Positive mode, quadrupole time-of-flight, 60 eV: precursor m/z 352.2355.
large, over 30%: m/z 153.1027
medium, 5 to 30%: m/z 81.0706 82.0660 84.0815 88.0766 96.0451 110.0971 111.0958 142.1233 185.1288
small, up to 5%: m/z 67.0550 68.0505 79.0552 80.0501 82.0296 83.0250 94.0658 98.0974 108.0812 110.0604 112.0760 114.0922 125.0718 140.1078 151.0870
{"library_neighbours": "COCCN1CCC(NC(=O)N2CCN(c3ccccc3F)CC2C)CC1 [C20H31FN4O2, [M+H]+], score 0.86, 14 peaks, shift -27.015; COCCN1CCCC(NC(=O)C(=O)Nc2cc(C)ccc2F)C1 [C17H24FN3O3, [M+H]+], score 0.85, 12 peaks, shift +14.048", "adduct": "[M+H]+", "formula": "C17H29N5O3", "fragments": "153.1027 C8H13N2O+; 110.0971 C7H12N+; 84.0815 C5H10N+", "diagnostic_ions": "84.0815 = tetrahydropyridinium (piperidine type)", "smiles": "COCCN1CCC(NC(=O)N2CCC(c3nc(C)no3)CC2)CC1", "name": "N-[1-(2-methoxyethyl)piperidin-4-yl]-4-(3-methyl-1,2,4-oxadiazol-5-yl)piperidine-1-carboxamide"}
